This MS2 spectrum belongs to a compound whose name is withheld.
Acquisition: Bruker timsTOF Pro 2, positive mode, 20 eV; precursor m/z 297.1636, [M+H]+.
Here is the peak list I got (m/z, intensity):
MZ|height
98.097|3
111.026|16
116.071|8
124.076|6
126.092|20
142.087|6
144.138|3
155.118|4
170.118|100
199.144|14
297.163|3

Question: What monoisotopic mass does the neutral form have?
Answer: 296.1558
Question: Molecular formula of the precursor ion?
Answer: C15H25N2O2S+
Question: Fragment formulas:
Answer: 199.144 C10H19N2O2+; 170.118 C9H16NO2+; 155.118 C8H15N2O+; 142.087 C7H12NO2+; 126.092 C7H12NO+; 124.076 C7H10NO+; 111.026 C6H7S+
Question: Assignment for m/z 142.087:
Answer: C7H12NO2+
Question: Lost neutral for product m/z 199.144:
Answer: C5H6S
Question: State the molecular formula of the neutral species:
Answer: C15H24N2O2S
Question: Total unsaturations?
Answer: 5
Question: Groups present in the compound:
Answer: urea; piperidine; thiophene
Question: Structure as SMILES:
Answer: CCOCC1CCCN(C(=O)NCc2sccc2C)C1
